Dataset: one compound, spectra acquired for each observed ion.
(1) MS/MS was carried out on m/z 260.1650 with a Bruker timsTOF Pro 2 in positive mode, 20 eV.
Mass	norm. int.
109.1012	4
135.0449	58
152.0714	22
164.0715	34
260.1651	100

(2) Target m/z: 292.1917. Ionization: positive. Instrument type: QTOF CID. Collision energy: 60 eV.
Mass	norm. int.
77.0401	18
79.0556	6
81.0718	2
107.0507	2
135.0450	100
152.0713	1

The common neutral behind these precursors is 291.1839 from 260.1650 as [M+H-CH3OH]+; 291.1844 from 292.1917 as [M+H]+.
Question: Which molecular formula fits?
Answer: C17H25NO3
Question: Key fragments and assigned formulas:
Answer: from the [M+H]+ precursor, 135.0450 C8H7O2+, 79.0556 C6H7+, 77.0401 C6H5+
Question: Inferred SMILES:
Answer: COC1CCC(C)(CNC(=O)c2occ3c2CCC3)CC1
Question: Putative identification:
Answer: N-[(4-methoxy-1-methylcyclohexyl)methyl]-4H,5H,6H-cyclopenta[c]furan-1-carboxamide
